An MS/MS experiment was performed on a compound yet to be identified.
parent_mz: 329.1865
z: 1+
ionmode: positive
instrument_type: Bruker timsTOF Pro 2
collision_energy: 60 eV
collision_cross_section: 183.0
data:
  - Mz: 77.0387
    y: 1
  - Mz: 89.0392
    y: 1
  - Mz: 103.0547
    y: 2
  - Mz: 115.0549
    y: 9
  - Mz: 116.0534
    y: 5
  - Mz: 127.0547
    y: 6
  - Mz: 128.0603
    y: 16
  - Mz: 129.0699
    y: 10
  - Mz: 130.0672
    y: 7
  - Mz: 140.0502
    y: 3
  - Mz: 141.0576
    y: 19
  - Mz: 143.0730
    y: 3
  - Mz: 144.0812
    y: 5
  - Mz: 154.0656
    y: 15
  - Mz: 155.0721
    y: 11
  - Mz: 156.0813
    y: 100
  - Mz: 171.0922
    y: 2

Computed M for [M+H]+: 329.1865 - 1.0073 = 328.1792
Mass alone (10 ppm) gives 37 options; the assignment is C19H24N2O3, error +1.6 ppm, RDBE 9.
Diagnostic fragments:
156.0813 C11H10N+, loss of C8H15NO3
155.0721 C8H11O3+, loss of C11H14N2
154.0656 C11H8N+, loss of C8H17NO3
141.0576 C10H7N+, loss of C9H18NO3
130.0672 C9H8N+, loss of C10H17NO3
Suggested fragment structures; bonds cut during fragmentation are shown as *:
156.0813 *Cc1ccc2nc(C)ccc2c1
155.0721 *C1(CC(=O)OC)CCCOC1
154.0656 *Cc1ccc2nc(C)ccc2c1
141.0576 *c1ccc2nc(C)ccc2c1
Record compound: methyl 2-(3-{[(2-methylquinolin-6-yl)methyl]amino}oxan-3-yl)acetate [C19H24N2O3] COC(=O)CC1(NCc2ccc3nc(C)ccc3c2)CCCOC1
